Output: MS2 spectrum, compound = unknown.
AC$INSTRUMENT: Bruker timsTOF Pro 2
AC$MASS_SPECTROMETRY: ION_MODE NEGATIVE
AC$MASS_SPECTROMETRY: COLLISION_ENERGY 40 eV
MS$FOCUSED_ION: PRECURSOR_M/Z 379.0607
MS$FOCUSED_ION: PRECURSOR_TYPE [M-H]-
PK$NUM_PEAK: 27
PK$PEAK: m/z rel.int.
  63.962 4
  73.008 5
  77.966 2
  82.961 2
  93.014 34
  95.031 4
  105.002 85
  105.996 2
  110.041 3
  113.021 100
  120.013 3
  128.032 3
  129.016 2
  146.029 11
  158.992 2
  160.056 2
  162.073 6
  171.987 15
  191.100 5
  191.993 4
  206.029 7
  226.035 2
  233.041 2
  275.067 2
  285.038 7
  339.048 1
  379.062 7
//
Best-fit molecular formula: C14H18F2N2O4S2
Translate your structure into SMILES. O=S(=O)(NC1CCCN(S(=O)(=O)C2CC2)C1)c1c(F)cccc1F
